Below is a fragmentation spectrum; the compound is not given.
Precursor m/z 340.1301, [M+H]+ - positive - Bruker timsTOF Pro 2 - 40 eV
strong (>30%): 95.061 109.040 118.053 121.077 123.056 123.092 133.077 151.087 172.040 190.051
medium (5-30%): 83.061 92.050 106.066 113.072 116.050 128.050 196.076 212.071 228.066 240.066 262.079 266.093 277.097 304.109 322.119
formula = C18H17N3O4
groups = amide; benzene ring; pyrazole
smiles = Cn1nccc1C1OCCC1NC(=O)c1coc(=O)c2ccccc12
name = N-[(2S,3S)-2-(1-methyl-1H-pyrazol-5-yl)oxolan-3-yl]-1-oxo-1H-isochromene-4-carboxamide
